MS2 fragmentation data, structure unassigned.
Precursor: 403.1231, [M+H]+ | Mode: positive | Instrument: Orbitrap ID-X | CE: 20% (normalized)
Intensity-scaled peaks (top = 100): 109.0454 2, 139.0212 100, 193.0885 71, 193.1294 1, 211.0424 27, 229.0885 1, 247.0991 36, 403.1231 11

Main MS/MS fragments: 247.0991 C12H12FN4O+; 193.0885 C9H10FN4+; 139.0212 C7H7OS+. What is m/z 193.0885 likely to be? C9H10FN4+. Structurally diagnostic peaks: 109.0454 = fluorobenzyl. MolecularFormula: C19H19FN4O3S. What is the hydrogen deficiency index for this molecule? 12. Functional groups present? amide, sulfone, benzene ring, aryl fluoride. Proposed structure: Cc1ccc(S(=O)(=O)CCC(=O)Nc2ncn(Cc3cccc(F)c3)n2)cc1.
